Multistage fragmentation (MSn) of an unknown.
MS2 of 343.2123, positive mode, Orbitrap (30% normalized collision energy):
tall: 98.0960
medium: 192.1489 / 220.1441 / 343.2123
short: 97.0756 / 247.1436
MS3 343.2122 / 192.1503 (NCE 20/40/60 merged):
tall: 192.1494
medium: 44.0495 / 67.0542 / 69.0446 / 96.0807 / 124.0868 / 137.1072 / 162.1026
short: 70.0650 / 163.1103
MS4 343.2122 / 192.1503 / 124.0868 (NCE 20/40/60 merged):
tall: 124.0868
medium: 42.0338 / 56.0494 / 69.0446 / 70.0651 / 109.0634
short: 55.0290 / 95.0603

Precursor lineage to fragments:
C19H27N4O2+, minus C8H9NO2 gives C11H18N3+
1. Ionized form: [M+H]+
2. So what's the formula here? C19H26N4O2
3. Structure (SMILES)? CCc1nccn1CC1CCN(C(=O)Nc2ccccc2OC)CC1
